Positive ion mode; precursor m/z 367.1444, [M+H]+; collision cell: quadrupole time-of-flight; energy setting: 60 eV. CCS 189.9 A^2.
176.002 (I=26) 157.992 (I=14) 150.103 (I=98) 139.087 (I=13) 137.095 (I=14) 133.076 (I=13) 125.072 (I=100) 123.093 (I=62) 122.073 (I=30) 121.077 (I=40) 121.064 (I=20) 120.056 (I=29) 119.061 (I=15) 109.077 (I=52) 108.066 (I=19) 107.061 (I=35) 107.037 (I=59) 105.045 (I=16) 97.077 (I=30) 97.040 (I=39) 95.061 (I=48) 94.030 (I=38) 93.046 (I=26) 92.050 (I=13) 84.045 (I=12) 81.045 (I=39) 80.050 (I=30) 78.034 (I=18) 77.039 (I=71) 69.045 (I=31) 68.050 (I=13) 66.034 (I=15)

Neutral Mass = 366.1362
Formula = C16H22N4O4S
Fragments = 150.103 C8H12N3+, 125.072 C6H9N2O+, 123.093 C7H11N2+, 121.077 C7H9N2+, 109.077 C6H9N2+, 97.040 C4H5N2O+, 95.061 C5H7N2+, 81.045 C4H5N2+
Rdbe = 8
Groups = sulfonamide; pyridine; morpholine; pyrazole
Smiles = CCOc1ccc(S(=O)(=O)N2CCOC(c3cnn(CC)c3)C2)cn1
